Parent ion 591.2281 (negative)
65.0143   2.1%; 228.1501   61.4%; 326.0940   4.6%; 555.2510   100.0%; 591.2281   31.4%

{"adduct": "[M+Cl]-", "neutral_mass": "556.2598", "formula": "C31H33FN6O3", "class": "Pyrazoles", "name": "Pexmetinib", "smiles": "c1cc(C)ccc1-n1nc(C(C)(C)C)cc1NC(=O)NCc1cc(F)ccc1Oc1ccc2c(cnn2CCO)c1", "instrument": "Orbitrap ID-X, MSn scans merged into one pseudo-MS2", "collision_energy": "NCE 15/20/40/60 merged"}
